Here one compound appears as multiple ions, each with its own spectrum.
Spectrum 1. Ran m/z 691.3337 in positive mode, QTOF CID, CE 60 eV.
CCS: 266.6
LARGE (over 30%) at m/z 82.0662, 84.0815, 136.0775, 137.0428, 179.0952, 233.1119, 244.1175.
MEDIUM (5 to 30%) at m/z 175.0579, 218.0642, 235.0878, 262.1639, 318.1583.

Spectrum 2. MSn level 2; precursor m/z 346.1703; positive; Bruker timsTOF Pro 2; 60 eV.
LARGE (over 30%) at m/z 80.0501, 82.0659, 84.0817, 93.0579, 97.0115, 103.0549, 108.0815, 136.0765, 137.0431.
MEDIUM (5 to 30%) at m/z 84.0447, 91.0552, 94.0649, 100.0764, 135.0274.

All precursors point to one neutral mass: 345.1632 from 691.3337 as [2M+H]+, 345.1630 from 346.1703 as [M+H]+.
Question: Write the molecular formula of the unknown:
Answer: C17H23N5OS
Question: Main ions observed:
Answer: from the [2M+H]+ precursor, 137.0428 C8H9S+; 84.0815 C5H10N+; 82.0662 C5H8N+
Question: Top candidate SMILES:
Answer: Cc1c(C(=O)N2CCCC2c2cccs2)nnn1C1CCNCC1
Question: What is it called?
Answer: 4-{5-methyl-4-[2-(thiophen-2-yl)pyrrolidine-1-carbonyl]-1H-1,2,3-triazol-1-yl}piperidine
